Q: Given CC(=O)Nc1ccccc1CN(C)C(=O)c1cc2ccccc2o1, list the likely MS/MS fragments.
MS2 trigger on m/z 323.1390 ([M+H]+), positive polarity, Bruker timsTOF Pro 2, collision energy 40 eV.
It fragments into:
106.0656	100	C7H8N+
148.0765	48	C9H10NO+
130.0658	5	C9H8N+
145.0291	3	C9H5O2+
132.0446	3	C8H6NO+
